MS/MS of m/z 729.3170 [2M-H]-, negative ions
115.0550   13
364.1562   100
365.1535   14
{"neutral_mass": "365.1627", "formula": "C22H23NO4", "smiles": "O(C)c1cc(C(=O)O)ccc1CCNC(=O)C1CC12CCc1ccccc12", "name": "4-[2-({2',3'-dihydrospiro[cyclopropane-1,1'-inden]-3-yl}formamido)ethyl]-3-methoxybenzoic acid", "instrument": "Bruker timsTOF Pro 2", "collision_energy": "stepped 20/40/60 eV", "ccs": "262.1"}
